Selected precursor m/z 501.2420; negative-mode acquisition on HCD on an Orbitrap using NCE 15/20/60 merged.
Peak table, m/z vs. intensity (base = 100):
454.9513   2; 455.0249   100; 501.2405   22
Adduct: [M+Cl]-
Neutral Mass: 466.2733
Formula: C30H34N4O
